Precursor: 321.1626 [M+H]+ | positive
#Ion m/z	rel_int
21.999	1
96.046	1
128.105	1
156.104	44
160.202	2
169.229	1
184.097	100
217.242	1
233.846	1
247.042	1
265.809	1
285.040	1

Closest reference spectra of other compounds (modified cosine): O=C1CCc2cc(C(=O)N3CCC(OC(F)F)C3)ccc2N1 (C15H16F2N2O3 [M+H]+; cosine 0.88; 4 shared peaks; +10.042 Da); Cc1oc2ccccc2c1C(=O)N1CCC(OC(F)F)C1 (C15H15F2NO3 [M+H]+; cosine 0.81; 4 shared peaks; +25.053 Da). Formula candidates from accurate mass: C16H26ClFO3 (-0.4 ppm), C14H22F2N2O4 (+1.7 ppm), C15H29O3PS (-6.8 ppm); 35 CHNOPSFCl formulas within 10 ppm. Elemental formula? C14H22F2N2O4. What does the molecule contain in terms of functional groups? amide; lactam; methoxy. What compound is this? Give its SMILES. COC1CCCCN(CC(=O)N2CCOCC(F)(F)C2)C1=O. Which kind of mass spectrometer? Bruker timsTOF Pro 2. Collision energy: 20 eV. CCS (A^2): 262.9.
